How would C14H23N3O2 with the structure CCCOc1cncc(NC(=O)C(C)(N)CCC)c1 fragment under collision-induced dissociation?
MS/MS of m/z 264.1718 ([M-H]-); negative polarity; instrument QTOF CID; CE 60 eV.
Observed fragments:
LARGE: 135.0198,108.0330 | MEDIUM: 92.0140,80.0377,81.0219
CCS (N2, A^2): 171.1
